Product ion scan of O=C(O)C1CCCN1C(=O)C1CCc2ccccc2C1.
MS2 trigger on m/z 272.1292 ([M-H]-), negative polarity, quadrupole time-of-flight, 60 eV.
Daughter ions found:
LARGE (over 30%)	114.057
MEDIUM (5 to 30%)	86.025 115.055 129.073 143.049 156.058 157.066
SMALL (up to 5%)	127.054 131.050 143.056 173.098
Collision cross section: 169.1
